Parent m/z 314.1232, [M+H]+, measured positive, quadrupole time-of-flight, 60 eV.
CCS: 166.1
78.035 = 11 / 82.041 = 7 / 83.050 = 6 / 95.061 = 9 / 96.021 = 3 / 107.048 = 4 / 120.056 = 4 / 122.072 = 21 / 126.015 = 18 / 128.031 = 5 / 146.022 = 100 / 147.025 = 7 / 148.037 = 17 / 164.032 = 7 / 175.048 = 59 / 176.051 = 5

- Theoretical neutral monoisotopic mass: 313.1150
- Candidate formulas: C13H14F3N5O (+2.8 ppm), C13H22F3NS2 (+4.3 ppm), C14H23Cl2F2N (-5.2 ppm), C10H18F3N5OS (-8.0 ppm); 36 CHNOPSFCl formulas within 10 ppm
- What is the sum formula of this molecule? C13H14F3N5O
- Any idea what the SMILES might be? FC(F)(F)c1ccc(NCC2CCOC2c2ncn[nH]2)nc1
- Identity: N-{[(2S,3S)-2-(1H-1,2,4-triazol-5-yl)oxolan-3-yl]methyl}-5-(trifluoromethyl)pyridin-2-amine
